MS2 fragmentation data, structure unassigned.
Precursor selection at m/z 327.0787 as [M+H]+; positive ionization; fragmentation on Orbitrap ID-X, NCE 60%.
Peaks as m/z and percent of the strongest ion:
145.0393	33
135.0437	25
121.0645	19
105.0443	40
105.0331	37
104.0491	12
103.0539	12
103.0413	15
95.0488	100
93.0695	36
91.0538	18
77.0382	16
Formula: C17H14N2O3S
Name: 1-(2-hydroxy-5-methylphenyl)-2-[(5-phenyl-1,3,4-oxadiazol-2-yl)sulfanyl]ethanone
Smiles: Cc1ccc(O)c(C(=O)CSc2nnc(-c3ccccc3)o2)c1
